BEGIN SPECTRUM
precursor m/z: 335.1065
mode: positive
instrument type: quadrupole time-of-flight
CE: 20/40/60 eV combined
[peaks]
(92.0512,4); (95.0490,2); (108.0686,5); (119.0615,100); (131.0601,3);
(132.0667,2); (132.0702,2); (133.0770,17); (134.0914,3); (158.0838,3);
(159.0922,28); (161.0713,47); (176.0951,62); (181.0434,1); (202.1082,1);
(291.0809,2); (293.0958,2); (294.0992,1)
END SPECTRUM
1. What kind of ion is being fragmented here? [M+H]+
2. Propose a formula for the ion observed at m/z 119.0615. C7H7N2+
3. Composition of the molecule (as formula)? C16H18N2O4S
4. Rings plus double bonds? 9
5. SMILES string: Cc1cc(S(=O)(=O)N2c3ccccc3NC(=O)CC2C)c(C)o1
